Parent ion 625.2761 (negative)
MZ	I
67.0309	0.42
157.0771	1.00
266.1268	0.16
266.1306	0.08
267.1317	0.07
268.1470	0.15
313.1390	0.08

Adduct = [2M-H]-
Formula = C17H19N3O3
Fragments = 268.1470 C16H18N3O-, 157.0771 C10H9N2-, 67.0309 C3H3N2-
Smiles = c1(Cn2ccnc2)ccc(C(=O)N2CCCCC2C(=O)O)cc1
Instrument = Bruker timsTOF Pro 2
Collision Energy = 60 eV
Ccs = 246.5
